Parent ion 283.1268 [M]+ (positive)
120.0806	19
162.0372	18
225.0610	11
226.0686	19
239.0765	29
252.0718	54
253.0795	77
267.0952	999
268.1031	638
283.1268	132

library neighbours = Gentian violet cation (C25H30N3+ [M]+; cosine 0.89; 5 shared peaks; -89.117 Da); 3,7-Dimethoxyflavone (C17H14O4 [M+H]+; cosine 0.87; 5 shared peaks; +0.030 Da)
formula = C17H19N2S+
class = Organoheterocyclic compounds / Benzothiazoles
groups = aniline nitrogen, benzene ring, thiazole
smiles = N(C)(C)c1ccc(-c2sc3cc(C)ccc3[n+]2C)cc1
instrument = Orbitrap ID-X
collision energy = NCE 60%
